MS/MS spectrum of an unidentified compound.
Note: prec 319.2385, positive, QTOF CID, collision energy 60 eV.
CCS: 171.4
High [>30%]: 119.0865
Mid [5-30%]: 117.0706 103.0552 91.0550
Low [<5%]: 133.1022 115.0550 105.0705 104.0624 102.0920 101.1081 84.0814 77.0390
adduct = [M+H]+
precursor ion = C19H31N2O2+
diagnostic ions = 91.0550 = benzyl/tropylium; 77.0390 = phenyl
formula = C19H30N2O2
groups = amide, alcohol, tertiary amine, benzene ring
smiles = Cc1ccc(CCC(=O)N2CCCN(C(C)CO)CC2)c(C)c1
